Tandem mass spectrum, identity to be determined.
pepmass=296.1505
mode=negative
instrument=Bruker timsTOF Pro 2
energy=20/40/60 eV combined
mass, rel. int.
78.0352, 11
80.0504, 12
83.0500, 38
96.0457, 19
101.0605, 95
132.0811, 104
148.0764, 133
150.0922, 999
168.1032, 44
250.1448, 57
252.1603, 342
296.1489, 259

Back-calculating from [M-H]-, 296.1505 + 1.0073 yields a neutral mass of 297.1578 Da.
Accurate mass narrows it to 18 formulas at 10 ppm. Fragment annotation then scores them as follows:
C15H23NO5 +0.5 ppm, 100%
C8H20FN7O4 +5.7 ppm, 99%
C13H20FN5O2 -7.8 ppm, 82%
C11H19N7O3 +9.6 ppm, 78%
The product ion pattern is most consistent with C15H23NO5 (mass error +0.5 ppm, RDBE 5).
Fragment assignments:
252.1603 C14H22NO3-, loss of carbon dioxide (CO2)
250.1448 C14H20NO3-, loss of formic acid (or H2O + CO) (CH2O2)
168.1032 C9H14NO2-, loss of C6H8O3
150.0922 C9H12NO-, loss of C6H10O4
148.0764 C9H10NO-, loss of C6H12O4
132.0811 C9H10N-, loss of C6H12O5
101.0605 C5H9O2-, loss of C10H13NO3
83.0500 C5H7O-, loss of C10H15NO4
Which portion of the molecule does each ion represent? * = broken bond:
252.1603 *C1(C(=O)N2CCC(OCC3CCCO3)CC2)CC1
250.1448 *C1(C(=O)N2CCC(OCC3CCCO3)CC2)CC1
168.1032 *OC1CCN(C(=O)C2(*)CC2)CC1
150.0922 *C1CCN(C(=O)C2(*)CC2)CC1
In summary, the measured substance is O=C(O)C1(C(=O)N2CCC(OCC3CCCO3)CC2)CC1, of composition C15H23NO5.
WARNING: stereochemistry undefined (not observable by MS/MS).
